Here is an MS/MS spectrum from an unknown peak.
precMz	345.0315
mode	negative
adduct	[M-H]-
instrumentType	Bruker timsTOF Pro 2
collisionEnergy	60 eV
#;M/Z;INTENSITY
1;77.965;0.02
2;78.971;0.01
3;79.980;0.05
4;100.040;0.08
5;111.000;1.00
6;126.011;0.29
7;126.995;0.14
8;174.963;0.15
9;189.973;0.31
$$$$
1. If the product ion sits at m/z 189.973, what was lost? C7H9NO3
2. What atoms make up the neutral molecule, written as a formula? C13H15ClN2O5S
3. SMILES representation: CC(NS(=O)(=O)c1ccc(Cl)cc1)C(=O)NC1(C(=O)O)CC1
